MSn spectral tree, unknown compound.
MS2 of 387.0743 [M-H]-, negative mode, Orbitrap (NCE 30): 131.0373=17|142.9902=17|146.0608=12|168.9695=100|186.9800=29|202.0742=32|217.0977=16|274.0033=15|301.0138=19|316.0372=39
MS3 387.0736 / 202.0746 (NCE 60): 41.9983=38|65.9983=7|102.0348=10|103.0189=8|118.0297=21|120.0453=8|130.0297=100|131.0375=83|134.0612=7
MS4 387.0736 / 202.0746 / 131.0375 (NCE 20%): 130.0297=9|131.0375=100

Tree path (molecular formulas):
C19H16ClN2O5-, minus C8H6ClO3 gives C11H10N2O2-
Question: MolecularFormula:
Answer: C19H17ClN2O5
Question: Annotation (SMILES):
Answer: CCNC(=O)c1noc(-c2cc(Cl)c(O)cc2O)c1-c1ccc(OC)cc1
